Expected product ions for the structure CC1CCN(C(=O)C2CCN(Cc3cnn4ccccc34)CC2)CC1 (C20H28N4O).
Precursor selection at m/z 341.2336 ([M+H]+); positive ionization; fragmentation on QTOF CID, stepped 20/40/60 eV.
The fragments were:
Mass	I
131.061	1000
341.234	258
104.050	144
145.077	67
137.108	51
214.134	38
78.035	29
171.092	24
192.150	23
256.182	22
187.124	21
CCS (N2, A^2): 185.9
